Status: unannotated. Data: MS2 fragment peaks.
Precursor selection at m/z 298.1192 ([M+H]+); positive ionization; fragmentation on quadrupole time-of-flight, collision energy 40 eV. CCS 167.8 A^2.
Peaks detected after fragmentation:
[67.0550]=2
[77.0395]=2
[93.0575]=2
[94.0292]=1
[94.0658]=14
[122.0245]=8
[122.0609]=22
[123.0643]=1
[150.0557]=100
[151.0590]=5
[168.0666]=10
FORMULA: C16H15N3O3
GROUPS: methoxy, benzene ring
SMILES: COc1ccccc1-c1noc(-c2coc(C3CCC3)n2)n1
